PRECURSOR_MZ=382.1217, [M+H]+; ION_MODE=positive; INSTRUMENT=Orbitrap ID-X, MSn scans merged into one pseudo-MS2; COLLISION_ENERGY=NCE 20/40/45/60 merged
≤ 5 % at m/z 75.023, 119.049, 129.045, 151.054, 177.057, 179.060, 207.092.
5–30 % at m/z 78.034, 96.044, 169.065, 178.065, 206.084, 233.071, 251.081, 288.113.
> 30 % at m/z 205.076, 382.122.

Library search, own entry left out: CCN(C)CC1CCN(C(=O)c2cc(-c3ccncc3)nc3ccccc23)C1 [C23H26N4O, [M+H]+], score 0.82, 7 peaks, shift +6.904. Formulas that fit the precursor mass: C20H19N3O3S (-0.8 ppm), C9H19ClF3N7O4 (+1.3 ppm), C13H25ClN5O2PS (-2.9 ppm), C9H22ClF2N7O3S (-4.5 ppm); 60 CHNOPSFCl formulas within 5 ppm. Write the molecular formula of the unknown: C20H19N3O3S. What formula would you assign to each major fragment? 288.113 C18H14N3O+, 233.071 C15H9N2O+, 205.076 C14H9N2+, 78.034 C5H4N+. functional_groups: carboxylic acid, amide, thioether, benzene ring, pyridine. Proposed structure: CSCCC(NC(=O)c1cc(-c2ccccn2)nc2ccccc12)C(=O)O.
